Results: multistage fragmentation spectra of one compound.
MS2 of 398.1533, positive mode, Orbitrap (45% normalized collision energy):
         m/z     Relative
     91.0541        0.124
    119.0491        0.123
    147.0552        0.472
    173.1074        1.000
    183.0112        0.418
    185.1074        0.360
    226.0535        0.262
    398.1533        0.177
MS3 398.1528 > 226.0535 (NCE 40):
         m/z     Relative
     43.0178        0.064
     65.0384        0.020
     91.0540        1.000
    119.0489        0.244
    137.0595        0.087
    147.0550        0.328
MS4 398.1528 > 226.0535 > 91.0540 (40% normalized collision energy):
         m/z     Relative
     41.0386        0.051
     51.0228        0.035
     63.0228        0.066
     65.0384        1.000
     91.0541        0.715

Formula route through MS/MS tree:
C21H24N3O3S+ -(C11H12N2)-> C10H12NO3S+ -(C3H5NO3S)-> C7H7+
adduct	[M+H]+
formula	C21H23N3O3S
smiles	CC(=O)c1ccc(S(=O)(=O)NCCn2nc(C)c(-c3ccccc3)c2C)cc1
